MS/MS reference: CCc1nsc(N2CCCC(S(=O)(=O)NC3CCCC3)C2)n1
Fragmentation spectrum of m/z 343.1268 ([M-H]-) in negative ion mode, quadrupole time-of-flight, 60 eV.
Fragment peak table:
# large (30-100%)
63.9627 [O2S-] 64.9701 [HO2S-]
# medium (5-30%)
148.0429 [C5H10NO2S-]
# small (0-5%)
109.0755 130.0359
Ion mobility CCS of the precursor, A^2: 186.3
